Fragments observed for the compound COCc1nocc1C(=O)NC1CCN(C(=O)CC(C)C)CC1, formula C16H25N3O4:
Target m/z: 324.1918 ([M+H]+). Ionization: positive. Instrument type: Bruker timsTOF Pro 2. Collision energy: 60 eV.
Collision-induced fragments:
67.029 (3), 67.054 (6), 70.064 (2), 82.029 (10), 82.065 (17), 84.081 (100), 95.025 (12), 109.040 (2), 110.025 (7), 120.080 (2), 125.035 (11), 140.035 (4), 148.077 (5)
